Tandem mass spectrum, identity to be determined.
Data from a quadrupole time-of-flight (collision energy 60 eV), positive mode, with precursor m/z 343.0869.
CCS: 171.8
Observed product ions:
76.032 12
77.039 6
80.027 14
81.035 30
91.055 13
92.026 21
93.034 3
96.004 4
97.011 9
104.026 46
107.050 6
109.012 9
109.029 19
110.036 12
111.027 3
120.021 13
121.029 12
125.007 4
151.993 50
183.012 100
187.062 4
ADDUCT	[M+H]+
FORMULA	C16H14N4O3S
SMILES	CS(=O)(=O)c1ccccc1C(=O)Nc1cccc(-c2nnc[nH]2)c1
